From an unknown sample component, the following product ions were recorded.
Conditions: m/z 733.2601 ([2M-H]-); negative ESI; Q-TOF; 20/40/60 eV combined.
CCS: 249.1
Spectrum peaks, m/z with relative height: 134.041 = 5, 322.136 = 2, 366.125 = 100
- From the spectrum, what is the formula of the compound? C20H18FN3O3
- Predicted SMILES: CC(NC(=O)c1cc2cc(F)ccc2[nH]1)c1cccc(N2CCOC2=O)c1
